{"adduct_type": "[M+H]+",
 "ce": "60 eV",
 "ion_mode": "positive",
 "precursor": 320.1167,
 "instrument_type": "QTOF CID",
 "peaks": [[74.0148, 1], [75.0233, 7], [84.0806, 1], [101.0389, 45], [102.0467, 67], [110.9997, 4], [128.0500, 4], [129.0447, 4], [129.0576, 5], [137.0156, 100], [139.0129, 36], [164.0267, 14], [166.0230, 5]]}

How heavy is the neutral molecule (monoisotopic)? 319.1088
Predicted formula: C16H18ClN3O2
What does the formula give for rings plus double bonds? 9
Which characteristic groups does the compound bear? lactam, tertiary amine, benzene ring, piperazine, aryl chloride
Top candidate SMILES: CC1(C)C(=O)NCCN1Cc1coc(-c2cccc(Cl)c2)n1
